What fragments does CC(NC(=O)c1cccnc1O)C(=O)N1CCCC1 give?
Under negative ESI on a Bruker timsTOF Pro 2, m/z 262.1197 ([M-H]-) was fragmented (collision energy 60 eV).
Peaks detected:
mz,intensity,formula
163.049,5,C8H7N2O2-
132.033,18,C7H4N2O-
120.044,14,
119.025,15,C6H3N2O-
118.052,2,
103.030,4,C6H3N2-
94.030,100,C5H4NO-
93.023,13,C5H3NO-
92.050,5,C6H6N-
92.014,14,C5H2NO-
91.030,4,C5H3N2-
78.035,2,C5H4N-
76.019,3,C5H2N-
CCS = 162.7
